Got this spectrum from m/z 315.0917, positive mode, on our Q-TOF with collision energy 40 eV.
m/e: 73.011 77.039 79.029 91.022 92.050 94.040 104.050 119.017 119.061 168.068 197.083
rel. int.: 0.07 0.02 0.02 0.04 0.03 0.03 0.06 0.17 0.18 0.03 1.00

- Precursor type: [M+H]+
- From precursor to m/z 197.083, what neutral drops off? C4H6O2S
- Anything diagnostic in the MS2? 77.039 = phenyl
- Neutral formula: C15H14N4O2S
- SMILES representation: CC(CSc1ccc2nnc(-c3ccccc3)n2n1)C(=O)O
